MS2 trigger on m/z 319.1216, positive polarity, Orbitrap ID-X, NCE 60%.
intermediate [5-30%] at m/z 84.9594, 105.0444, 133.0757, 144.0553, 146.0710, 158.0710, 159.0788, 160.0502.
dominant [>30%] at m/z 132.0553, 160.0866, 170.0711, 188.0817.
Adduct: [M+H]+
Formula: C15H18N4O2S
Name: 2-[2-(Thiomorpholine-4-carbonyl)morpholin-4-yl]pyridine-3-carbonitrile
Smiles: N#Cc1cccnc1N1CCOC(C(=O)N2CCSCC2)C1
